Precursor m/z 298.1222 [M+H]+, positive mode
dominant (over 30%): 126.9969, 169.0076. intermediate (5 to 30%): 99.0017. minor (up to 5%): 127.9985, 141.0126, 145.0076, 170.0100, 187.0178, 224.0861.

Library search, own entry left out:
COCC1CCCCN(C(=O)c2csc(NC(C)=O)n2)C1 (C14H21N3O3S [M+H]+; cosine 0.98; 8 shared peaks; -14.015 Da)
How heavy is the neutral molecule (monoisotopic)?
297.1147
Formula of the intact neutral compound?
C13H19N3O3S
Top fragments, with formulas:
169.0076 C6H5N2O2S+; 126.9969 C4H3N2OS+; 99.0017 C3H3N2S+
SMILES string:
COC1CCCN(C(=O)c2csc(NC(C)=O)n2)CC1
Which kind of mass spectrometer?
Bruker timsTOF Pro 2
CE:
40 eV
CCS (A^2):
165.2
